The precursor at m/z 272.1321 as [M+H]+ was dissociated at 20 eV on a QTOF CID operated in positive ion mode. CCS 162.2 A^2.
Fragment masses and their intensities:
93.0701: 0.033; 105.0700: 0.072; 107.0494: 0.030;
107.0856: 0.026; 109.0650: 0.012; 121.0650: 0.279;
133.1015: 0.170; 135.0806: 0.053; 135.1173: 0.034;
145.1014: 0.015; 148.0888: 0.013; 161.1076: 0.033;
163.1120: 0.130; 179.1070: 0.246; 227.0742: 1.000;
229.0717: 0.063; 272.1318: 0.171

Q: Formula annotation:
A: C13H21NO3S
Q: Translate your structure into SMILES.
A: COc1cc(C)c(C(C)C)cc1S(=O)(=O)N(C)C
